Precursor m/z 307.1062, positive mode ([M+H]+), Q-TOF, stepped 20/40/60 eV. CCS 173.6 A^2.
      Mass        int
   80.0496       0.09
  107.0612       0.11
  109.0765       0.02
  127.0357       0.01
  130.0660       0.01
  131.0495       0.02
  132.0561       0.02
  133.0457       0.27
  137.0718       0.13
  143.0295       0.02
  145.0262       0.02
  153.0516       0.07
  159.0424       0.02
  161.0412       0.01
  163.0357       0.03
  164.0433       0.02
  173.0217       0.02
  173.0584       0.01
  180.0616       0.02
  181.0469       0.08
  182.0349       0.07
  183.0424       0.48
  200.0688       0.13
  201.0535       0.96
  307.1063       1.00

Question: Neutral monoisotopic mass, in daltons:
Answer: 306.0980
Question: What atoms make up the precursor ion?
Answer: C16H14F3N2O+
Question: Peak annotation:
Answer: 200.0688 C10H9F3N+; 183.0424 C10H6F3+; 153.0516 C9H7F2+; 137.0718 C7H9N2O+; 80.0496 C5H6N+
Question: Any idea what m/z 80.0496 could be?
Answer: C5H6N+
Question: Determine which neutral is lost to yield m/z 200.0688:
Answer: C6H5NO
Question: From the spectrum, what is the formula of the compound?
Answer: C16H13F3N2O
Question: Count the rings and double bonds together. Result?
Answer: 10
Question: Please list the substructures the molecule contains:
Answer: amide; nitrile; benzene ring; trifluoromethyl; alkyne
Question: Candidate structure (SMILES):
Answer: N#CC1(CC(=O)NCC#Cc2ccc(C(F)(F)F)cc2)CC1
